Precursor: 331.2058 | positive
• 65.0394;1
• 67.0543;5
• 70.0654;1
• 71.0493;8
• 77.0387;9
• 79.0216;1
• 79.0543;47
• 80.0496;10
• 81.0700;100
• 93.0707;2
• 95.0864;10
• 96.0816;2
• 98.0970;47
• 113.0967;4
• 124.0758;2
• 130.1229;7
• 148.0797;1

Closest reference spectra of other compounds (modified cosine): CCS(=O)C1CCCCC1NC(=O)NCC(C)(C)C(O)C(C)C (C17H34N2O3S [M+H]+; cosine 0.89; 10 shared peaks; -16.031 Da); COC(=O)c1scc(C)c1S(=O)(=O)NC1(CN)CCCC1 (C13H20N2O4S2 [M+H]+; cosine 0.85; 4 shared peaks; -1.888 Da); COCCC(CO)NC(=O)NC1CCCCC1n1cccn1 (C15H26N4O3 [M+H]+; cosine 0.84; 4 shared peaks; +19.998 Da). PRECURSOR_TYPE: [M+H]+. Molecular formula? C16H30N2O3S. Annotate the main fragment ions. 98.0970 C6H12N+, 81.0700 C6H9+, 79.0543 C6H7+. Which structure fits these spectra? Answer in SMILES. CCS(=O)C1CCCCC1NC(=O)NCCC1CCCCO1. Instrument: Bruker timsTOF Pro 2. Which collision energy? 60 eV. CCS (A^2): 180.9.
